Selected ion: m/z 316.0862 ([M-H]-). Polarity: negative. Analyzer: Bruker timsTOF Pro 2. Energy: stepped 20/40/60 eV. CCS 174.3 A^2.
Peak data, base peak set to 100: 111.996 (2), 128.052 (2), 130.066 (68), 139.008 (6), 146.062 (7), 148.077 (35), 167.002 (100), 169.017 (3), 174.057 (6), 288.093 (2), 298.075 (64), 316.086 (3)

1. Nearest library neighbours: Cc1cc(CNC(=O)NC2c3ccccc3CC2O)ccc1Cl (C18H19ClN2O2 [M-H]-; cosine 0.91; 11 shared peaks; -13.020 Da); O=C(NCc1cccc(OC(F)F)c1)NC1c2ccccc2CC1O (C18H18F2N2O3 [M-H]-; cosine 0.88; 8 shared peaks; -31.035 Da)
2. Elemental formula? C16H16ClN3O2
3. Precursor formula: C16H15ClN3O2-
4. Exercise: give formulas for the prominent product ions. 298.075 C16H13ClN3O-; 167.002 C7H4ClN2O-; 148.077 C9H10NO-; 146.062 C9H8NO-; 130.066 C9H8N-
5. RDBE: 10
6. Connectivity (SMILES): O=C(NCc1ccc(Cl)cn1)NC1c2ccccc2CC1O
7. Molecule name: 1-[(5-chloropyridin-2-yl)methyl]-3-[(1R,2S)-2-hydroxy-2,3-dihydro-1H-inden-1-yl]urea
